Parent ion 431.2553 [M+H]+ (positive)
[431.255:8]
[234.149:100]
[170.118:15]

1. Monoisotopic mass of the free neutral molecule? 430.2468
2. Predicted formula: C24H34N2O5
3. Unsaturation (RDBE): 9
4. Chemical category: Carboxylic acids and derivatives / Amino acids, peptides, and analogues
5. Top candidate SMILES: CCOC(=O)C(CCc1ccccc1)NC(C)C(=O)N1C(C(=O)O)CC2CCCCC21
6. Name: trandolapril
7. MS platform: Orbitrap ID-X
8. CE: NCE 20
